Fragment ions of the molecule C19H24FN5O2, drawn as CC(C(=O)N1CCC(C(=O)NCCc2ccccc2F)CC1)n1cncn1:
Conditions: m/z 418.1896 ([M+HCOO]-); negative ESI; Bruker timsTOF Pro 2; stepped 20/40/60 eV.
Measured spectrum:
mz_array = [372.185, 352.178, 233.104, 118.066, 139.063, 116.050, 250.132]
intensity_array = [1.00, 0.27, 0.24, 0.12, 0.10, 0.05, 0.05]
ion = ["C19H23FN5O2-", "C19H22N5O2-", "C11H13N4O2-", "C8H8N-", "C5H7N4O-", "C8H6N-", ""]
CCS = 200.4
